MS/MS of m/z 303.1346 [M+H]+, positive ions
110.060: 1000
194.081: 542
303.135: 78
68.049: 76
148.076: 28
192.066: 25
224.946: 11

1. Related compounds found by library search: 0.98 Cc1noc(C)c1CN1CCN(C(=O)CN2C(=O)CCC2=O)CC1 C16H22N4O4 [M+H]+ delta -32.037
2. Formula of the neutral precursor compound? C16H18N2O4
3. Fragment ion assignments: 194.081 C10H12NO3+, 110.060 C6H8NO+, 68.049 C4H6N+
4. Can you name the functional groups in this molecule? carboxylic acid; tertiary amine; benzene ring
5. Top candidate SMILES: Cc1noc(C)c1CN1CCOc2ccccc2C1C(=O)O
6. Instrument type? Orbitrap ID-X
7. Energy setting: 15% (normalized)
